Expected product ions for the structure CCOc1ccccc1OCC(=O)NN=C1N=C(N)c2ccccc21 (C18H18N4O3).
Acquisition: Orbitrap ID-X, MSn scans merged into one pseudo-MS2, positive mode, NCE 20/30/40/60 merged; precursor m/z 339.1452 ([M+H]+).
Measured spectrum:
90.0337 23
117.0446 25
129.0446 74
130.0398 25
144.0555 44
145.0633 70
146.0712 33
158.0712 48
159.0790 44
161.0820 61
173.0822 77
339.1450 100
